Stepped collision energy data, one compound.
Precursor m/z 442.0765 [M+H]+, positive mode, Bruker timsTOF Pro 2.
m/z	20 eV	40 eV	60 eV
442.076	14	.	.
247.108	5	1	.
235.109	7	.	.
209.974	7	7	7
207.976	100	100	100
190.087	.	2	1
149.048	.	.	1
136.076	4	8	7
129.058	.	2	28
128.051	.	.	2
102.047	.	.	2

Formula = C21H20BrN3O3
Smiles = COc1ccc(N2CC(C(=O)NCc3cc4cc(Br)ccc4[nH]3)CC2=O)cc1
